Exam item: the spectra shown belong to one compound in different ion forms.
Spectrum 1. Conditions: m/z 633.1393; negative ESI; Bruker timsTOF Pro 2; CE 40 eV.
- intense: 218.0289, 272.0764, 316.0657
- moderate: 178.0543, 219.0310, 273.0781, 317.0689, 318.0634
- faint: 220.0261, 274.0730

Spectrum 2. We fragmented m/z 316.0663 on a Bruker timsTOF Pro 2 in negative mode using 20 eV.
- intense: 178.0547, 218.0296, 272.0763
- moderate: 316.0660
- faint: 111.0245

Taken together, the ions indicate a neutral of 317.0733 from 633.1393 as [2M-H]-; 317.0736 from 316.0663 as [M-H]-.
Chemical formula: C13H16FNO5S. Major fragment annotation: from the [M-H]- precursor, 272.0763 C12H15FNO3S-, 218.0296 C8H9FNO3S-, 178.0547 C6H12NO3S-. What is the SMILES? O=C(O)c1cc(F)cc(S(=O)(=O)NCCOC2CCC2)c1.
